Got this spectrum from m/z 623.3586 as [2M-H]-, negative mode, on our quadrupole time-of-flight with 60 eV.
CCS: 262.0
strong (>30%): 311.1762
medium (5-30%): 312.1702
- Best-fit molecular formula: C19H24N2O2
- Best-matching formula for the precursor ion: C38H47N4O4-
